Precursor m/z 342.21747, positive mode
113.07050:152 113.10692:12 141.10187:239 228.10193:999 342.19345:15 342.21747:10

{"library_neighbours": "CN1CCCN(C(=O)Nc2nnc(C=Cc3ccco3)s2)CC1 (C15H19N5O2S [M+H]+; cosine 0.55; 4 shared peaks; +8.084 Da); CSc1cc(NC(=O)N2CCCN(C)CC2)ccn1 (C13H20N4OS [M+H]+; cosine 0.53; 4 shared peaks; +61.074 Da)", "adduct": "[M+H]+", "neutral_mass": "341.2103", "candidate_formulas": "C20H27N3O2 (-0.4 ppm), C11H29FN7O2P (-0.7 ppm), C14H33Cl2N5 (-3.2 ppm); 13 CHNOPSFCl formulas within 5 ppm", "formula": "C20H27N3O2", "rdbe": "9", "smiles": "c1cc(-c2cc(C(=O)N3CCCN(C)CC3)n(CC)c2)ccc1OC", "name": "1-[1-ETHYL-4-(4-METHOXYPHENYL)-1H-PYRROLE-2-CARBONYL]-4-METHYL-1,4-DIAZEPANE", "instrument": "Orbitrap ID-X", "collision_energy": "NCE 30"}
